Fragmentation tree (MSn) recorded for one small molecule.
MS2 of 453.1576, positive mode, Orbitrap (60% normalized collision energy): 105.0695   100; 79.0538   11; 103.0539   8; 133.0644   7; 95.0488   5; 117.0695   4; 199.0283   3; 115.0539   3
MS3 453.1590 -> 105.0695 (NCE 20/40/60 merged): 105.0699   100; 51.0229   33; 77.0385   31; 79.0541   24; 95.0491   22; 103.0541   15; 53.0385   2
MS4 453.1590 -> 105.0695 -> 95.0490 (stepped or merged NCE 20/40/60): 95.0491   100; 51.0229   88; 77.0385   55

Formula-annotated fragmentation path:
C23H25N4O4S+ -(C15H16N4O4S)-> C8H9+
Question: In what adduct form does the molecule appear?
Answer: [M+H]+
Question: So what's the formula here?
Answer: C23H24N4O4S
Question: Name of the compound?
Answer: 7-(2-hydroxy-3-phenoxypropyl)-3-methyl-8-[(2-phenylethyl)sulfanyl]-3,7-dihydro-1H-purine-2,6-dione
Question: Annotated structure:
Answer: Cn1c(=O)[nH]c(=O)c2c1nc(SCCc1ccccc1)n2CC(O)COc1ccccc1
